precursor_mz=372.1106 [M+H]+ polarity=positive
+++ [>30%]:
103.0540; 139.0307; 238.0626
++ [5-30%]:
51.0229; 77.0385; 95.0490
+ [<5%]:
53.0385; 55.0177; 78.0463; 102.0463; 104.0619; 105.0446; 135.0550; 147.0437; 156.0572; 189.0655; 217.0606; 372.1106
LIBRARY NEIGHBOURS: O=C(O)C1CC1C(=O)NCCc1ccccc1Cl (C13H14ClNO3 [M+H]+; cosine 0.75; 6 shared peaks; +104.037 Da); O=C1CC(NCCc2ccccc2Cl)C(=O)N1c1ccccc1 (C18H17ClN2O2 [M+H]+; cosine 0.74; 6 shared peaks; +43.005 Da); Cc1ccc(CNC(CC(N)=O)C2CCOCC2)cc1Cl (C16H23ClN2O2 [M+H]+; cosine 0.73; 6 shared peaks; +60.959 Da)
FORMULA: C19H18ClN3O3
PRECURSOR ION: C19H19ClN3O3+
DIAGNOSTIC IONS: 77.0385 = phenyl
SMILES: O=C(CCC(=O)Nc1noc2ccccc12)NCCc1ccc(Cl)cc1
NAME: N-(1,2-BENZOXAZOL-3-YL)-N'-[2-(4-CHLOROPHENYL)ETHYL]BUTANEDIAMIDE
INSTRUMENT: Orbitrap ID-X, MSn scans merged into one pseudo-MS2
COLLISION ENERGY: merged NCE 15/20/40/60
